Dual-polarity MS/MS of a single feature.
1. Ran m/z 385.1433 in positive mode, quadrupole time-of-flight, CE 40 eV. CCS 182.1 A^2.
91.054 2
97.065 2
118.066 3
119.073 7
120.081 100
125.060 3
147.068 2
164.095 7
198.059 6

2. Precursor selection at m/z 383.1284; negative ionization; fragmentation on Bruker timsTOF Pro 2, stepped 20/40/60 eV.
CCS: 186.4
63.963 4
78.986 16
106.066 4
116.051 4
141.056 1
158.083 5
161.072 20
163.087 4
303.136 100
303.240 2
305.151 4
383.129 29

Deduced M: 384.1360 from 385.1433 as [M+H]+, 384.1357 from 383.1284 as [M-H]-.
Empirical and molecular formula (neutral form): C17H24N2O6S. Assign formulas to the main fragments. from the [M-H]- precursor, 303.136 C16H19N2O4-, 161.072 C9H9N2O-, 158.083 C7H12NO3-, 78.986 CH3O2S-, 63.963 O2S-. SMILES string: Cc1ccccc1N(CC(=O)NC1(CC(=O)O)CCOCC1)S(C)(=O)=O. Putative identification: 2-(4-{2-[N-(2-methylphenyl)methanesulfonamido]acetamido}oxan-4-yl)acetic acid.
